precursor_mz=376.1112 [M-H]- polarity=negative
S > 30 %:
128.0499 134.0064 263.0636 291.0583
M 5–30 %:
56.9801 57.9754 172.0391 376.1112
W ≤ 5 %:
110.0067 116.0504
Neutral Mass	377.1198
Candidate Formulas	C16H19F4N3OS (-0.1 ppm), C21H16FN3O3 (+2.4 ppm), C20H21ClFNO3 (-2.4 ppm), C11H23ClF2N5O3P (-2.7 ppm), C21H19N3O2S (-3.5 ppm); 63 CHNOPSFCl formulas within 5 ppm
Formula	C21H19N3O2S
Fragments	291.0583 C17H11N2OS-, 263.0636 C16H11N2S-, 134.0064 C7H4NS-
Groups	amide, ketone, benzene ring, pyridine, indole, thiophene
Smiles	CC(C)NC(=O)Cn1cc(C(=O)c2cc3cccnc3s2)c2ccccc21
Instrument	Orbitrap ID-X, MSn scans merged into one pseudo-MS2
Collision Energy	stepped or merged NCE 20/30/40/60
